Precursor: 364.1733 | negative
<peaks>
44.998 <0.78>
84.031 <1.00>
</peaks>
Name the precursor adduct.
[M+HCOO]-
What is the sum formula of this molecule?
C14H21N7O2
Identify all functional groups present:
amide; benzene ring
What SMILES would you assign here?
CC(C)(C)NC(=O)COc1ccc(CNn2nnnc2N)cc1
Instrument:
Orbitrap ID-X
Which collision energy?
NCE 20%
